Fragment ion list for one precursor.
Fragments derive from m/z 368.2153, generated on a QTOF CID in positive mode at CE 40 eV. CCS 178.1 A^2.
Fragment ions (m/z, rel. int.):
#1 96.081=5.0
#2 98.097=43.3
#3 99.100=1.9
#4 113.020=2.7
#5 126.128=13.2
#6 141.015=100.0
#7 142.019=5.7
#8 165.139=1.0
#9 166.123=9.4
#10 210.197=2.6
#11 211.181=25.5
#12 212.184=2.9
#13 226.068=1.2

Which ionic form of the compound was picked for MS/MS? [M+H]+. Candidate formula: C19H27F2N3O2. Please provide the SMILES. CN(C)CC1CCN(C(=O)CCCNC(=O)c2ccc(F)cc2F)CC1.
